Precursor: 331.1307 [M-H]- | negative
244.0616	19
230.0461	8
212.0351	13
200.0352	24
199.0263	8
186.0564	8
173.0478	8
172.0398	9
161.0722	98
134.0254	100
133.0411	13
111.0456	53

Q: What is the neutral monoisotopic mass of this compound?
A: 332.1372
Q: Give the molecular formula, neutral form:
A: C17H20N2O5
Q: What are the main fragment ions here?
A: 244.0616 C13H10NO4-, 200.0352 C11H6NO3-, 161.0722 C9H9N2O-, 134.0254 C7H4NO2-, 111.0456 C6H7O2-
Q: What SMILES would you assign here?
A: O=C(COc1cccc(NC(=O)c2ccc(COC)o2)c1)NCC
Q: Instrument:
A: Bruker timsTOF Pro 2
Q: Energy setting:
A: 40 eV
Q: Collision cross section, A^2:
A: 184.0
